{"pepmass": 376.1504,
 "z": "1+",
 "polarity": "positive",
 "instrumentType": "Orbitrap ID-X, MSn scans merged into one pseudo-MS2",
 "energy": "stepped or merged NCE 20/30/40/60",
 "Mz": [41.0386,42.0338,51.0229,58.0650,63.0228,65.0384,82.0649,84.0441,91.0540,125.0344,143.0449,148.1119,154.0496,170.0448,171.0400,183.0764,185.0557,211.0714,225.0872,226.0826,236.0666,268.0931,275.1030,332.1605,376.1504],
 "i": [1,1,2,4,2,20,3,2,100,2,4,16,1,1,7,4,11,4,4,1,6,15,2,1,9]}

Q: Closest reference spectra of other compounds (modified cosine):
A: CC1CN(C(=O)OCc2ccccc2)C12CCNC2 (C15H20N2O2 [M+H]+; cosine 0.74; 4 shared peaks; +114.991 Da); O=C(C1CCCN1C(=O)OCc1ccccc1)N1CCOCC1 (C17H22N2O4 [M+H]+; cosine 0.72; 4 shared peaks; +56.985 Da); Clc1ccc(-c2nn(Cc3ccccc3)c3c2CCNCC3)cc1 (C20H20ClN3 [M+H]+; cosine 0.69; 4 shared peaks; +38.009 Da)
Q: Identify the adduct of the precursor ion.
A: [M+H]+
Q: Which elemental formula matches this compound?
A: C18H21N3O6
Q: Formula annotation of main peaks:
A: 268.0931 C11H14N3O5+, 185.0557 C7H9N2O4+, 171.0400 C6H7N2O4+, 148.1119 C10H14N+, 91.0540 C7H7+
Q: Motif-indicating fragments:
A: 91.0540 = benzyl/tropylium
Q: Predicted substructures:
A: ester; methoxy; carbamate; benzene ring; pyrimidine
Q: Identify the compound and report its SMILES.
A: COC(=O)c1nc(C(C)(C)NC(=O)OCc2ccccc2)n(C)c(=O)c1O
